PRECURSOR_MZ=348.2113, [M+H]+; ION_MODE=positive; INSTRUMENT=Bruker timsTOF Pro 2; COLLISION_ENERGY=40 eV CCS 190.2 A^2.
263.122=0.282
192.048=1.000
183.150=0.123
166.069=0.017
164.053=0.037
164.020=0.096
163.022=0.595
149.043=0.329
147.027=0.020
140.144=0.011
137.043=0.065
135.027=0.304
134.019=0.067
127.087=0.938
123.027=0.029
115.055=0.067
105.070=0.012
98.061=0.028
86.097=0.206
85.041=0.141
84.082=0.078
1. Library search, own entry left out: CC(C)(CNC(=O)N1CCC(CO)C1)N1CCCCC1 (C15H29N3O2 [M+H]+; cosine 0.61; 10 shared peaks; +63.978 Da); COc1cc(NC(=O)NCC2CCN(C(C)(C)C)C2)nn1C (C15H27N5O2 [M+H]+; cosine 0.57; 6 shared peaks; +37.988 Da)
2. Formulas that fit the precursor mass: C19H29N3OS (+2.6 ppm), C11H25F4N7O (-4.7 ppm), C11H28ClF2N7O (+8.2 ppm), C16H25N7O2 (-8.5 ppm); 27 CHNOPSFCl formulas within 10 ppm
3. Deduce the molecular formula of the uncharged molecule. C19H29N3OS
4. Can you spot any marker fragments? 84.082 = tetrahydropyridinium (piperidine type)
5. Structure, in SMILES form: c1ccsc1C1=CCN(C(=O)NCC(C)(C)N2CCCCC2)CC1
